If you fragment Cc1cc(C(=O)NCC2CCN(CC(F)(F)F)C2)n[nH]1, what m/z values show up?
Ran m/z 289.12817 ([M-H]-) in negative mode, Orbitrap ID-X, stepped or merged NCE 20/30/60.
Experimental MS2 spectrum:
289.12770 (100, C12H16F3N4O-), 81.04550 (54, C4H5N2-), 269.12178 (31, C12H15F2N4O-), 40.01886 (10, C2H2N-)
